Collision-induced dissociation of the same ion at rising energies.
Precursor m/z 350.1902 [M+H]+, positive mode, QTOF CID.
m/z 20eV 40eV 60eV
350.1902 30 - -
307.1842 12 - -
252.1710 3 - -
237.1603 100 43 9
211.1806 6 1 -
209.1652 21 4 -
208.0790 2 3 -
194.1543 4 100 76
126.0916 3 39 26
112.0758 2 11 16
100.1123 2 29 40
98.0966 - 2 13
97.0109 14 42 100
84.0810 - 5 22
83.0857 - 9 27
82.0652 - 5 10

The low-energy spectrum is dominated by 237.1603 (C13H21N2O2+), the high-energy spectrum by 97.0109 (C5H5S+).
Q: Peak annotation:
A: 237.1603 C13H21N2O2+, 209.1652 C12H21N2O+, 194.1543 C12H20NO+, 126.0916 C7H12NO+, 112.0758 C6H10NO+, 100.1123 C6H14N+, 98.0966 C6H12N+, 97.0109 C5H5S+
Q: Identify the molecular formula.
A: C18H27N3O2S
Q: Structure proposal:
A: CC1CCN(C(=O)C2CCN(C(=O)NCc3ccsc3)CC2)CC1
Q: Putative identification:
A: 4-(4-methylpiperidine-1-carbonyl)-N-[(thiophen-3-yl)methyl]piperidine-1-carboxamide
